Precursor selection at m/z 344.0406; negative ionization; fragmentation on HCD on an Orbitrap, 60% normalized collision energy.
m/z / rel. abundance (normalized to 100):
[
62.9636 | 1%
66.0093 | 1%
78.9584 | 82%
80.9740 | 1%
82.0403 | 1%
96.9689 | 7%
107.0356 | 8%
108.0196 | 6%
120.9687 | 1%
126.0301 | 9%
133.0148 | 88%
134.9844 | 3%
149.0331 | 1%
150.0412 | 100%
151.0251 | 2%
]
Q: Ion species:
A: [M-H]-
Q: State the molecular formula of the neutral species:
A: C10H12N5O7P
Q: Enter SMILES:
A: NC1=NC(=O)C2N=CN(C3OC4COP(=O)(O)OC4C3O)C2=N1
